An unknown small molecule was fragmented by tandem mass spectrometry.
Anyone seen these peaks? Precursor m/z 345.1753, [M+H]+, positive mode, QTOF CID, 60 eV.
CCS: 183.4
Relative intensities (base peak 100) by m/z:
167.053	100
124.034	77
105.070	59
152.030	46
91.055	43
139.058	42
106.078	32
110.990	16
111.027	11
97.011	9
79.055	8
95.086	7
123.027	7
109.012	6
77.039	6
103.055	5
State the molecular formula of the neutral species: C18H24N4OS
Annotated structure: CC(C)(C)c1ccc(C(=O)N2CCC(Nc3cccnn3)CC2)s1
Name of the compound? N-[1-(5-tert-butylthiophene-2-carbonyl)piperidin-4-yl]pyridazin-3-amine
